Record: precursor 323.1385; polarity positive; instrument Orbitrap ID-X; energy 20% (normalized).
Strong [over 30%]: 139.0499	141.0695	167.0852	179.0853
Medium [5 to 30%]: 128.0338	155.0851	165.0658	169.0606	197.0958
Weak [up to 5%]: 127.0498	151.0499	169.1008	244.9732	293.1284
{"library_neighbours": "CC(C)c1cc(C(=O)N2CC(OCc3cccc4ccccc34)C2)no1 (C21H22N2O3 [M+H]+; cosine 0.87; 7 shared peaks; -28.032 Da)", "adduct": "[M+H]+", "neutral_mass": "322.1317", "formula": "C19H18N2O3", "groups": "amide, benzene ring", "smiles": "c1cccc2c(COC3CN(C(=O)c4coc(C)n4)C3)cccc12"}
